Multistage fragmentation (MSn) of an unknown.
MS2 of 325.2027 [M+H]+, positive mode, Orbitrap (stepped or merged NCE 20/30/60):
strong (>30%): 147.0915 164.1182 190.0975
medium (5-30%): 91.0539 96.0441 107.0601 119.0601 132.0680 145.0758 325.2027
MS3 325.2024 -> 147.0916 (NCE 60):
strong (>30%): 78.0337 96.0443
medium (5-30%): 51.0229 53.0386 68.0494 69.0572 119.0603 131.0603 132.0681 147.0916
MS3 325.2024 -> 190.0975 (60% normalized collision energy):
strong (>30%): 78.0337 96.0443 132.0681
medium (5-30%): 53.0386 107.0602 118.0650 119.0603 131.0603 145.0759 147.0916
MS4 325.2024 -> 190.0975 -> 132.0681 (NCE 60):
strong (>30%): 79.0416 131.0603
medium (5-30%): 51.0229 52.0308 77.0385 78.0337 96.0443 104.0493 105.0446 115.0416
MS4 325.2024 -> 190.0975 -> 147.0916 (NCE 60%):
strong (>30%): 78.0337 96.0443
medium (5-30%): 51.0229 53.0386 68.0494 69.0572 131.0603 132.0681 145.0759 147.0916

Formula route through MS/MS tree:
C19H25N4O+ -(C10H14N2O)-> C9H11N2+
C19H25N4O+ -(C9H13N)-> C10H12N3O+ -(C2H4NO)-> C8H8N2+
C19H25N4O+ -(C9H13N)-> C10H12N3O+ -(CHNO)-> C9H11N2+
Formula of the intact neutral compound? C19H24N4O. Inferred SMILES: O=C(NCCCc1ccccc1)NC1CCN(c2ccccn2)C1.
